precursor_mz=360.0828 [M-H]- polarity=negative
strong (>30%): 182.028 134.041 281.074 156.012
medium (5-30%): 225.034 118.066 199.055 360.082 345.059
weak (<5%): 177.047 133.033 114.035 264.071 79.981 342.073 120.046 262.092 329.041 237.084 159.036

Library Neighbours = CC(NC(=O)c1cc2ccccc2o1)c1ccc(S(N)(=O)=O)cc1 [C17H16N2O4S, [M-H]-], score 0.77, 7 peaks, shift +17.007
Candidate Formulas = C17H16FN3O3S (+1.2 ppm), C12H23Cl2FN3O2P (+3.3 ppm), C13H22ClF2NO4S (-7.0 ppm), C11H17Cl2N9O (-9.0 ppm); 110 CHNOPSFCl formulas within 10 ppm
Formula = C17H16FN3O3S
Fragments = 225.034 C9H9N2O3S-; 182.028 C8H8NO2S-; 156.012 C6H6NO2S-; 134.041 C8H5FN-; 118.066 C8H8N-
Smiles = CC(NC(=O)c1cc2cc(F)ccc2[nH]1)c1ccc(S(N)(=O)=O)cc1
Instrument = Bruker timsTOF Pro 2
Collision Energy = 40 eV
Ccs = 191.7
